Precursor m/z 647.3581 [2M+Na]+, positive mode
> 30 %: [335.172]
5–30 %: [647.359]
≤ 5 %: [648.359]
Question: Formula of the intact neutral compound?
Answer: C19H24N2O2
Question: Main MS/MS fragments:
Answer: 335.172 C19H24N2NaO2+
Question: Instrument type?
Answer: Bruker timsTOF Pro 2
Question: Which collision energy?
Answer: 20 eV
Question: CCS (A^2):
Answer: 263.5
